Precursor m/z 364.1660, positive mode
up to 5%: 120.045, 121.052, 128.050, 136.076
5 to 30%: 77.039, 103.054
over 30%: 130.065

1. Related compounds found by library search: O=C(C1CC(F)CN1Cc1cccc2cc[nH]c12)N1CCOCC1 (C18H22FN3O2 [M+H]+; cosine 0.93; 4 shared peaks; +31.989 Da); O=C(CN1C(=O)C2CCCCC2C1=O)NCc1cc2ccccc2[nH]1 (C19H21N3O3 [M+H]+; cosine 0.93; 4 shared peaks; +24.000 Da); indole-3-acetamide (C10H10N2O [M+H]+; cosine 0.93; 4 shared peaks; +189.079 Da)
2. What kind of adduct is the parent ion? [M+H]+
3. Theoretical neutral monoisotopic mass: 363.1583
4. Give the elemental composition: C21H21N3O3
5. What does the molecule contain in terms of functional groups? amide, lactam, methoxy, benzene ring, indole
6. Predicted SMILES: COc1ccccc1N1CC(C(=O)NCc2cc3ccccc3[nH]2)CC1=O
7. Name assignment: N-[(1H-indol-2-yl)methyl]-1-(2-methoxyphenyl)-5-oxopyrrolidine-3-carboxamide
8. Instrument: Bruker timsTOF Pro 2
9. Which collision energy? 60 eV
10. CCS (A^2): 181.4
